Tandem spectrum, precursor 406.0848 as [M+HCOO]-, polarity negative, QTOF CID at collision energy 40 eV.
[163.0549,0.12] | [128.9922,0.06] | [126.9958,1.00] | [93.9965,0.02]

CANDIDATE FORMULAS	C14H20ClN3O4S (+0.8 ppm), C23H11N3O2 (+4.1 ppm), C13H25Cl2NO4S (-4.3 ppm), C12H16F5N3O2S (-4.8 ppm); 113 CHNOPSFCl formulas within 10 ppm
FORMULA	C14H20ClN3O4S
SMILES	CS(=O)(=O)N1CCN(C(=O)NCCOc2cccc(Cl)c2)CC1
